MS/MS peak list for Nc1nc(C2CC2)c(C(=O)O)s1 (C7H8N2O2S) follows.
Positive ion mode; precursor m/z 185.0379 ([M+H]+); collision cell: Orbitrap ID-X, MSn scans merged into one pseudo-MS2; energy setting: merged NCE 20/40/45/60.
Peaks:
mass: 44.979 46.995 53.038 62.018 68.049 80.049 97.010 115.032 139.032 157.007 167.027 185.038
abundance: 94 63 176 114 63 138 328 171 459 183 281 999
label: - - - - - - - [C4H7N2S+] [C6H7N2S+] [C5H5N2O2S+] [C7H7N2OS+] [C7H9N2O2S+]
